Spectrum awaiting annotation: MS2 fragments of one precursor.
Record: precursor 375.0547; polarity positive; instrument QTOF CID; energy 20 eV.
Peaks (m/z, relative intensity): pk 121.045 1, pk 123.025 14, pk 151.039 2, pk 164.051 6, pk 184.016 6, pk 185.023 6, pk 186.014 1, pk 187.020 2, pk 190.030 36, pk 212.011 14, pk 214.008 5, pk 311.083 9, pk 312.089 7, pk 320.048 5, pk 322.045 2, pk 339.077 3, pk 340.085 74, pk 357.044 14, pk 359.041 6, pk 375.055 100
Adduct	[M+H]+
Formula	C18H12ClFN2O4
Groups	amide; benzene ring; aryl fluoride; aryl chloride
Name	N-(7-chloro-2,3-dihydro-1,4-benzodioxin-6-yl)-5-(2-fluorophenyl)-1,2-oxazole-3-carboxamide
Smiles	O=C(Nc1cc2c(cc1Cl)OCCO2)c1cc(-c2ccccc2F)on1
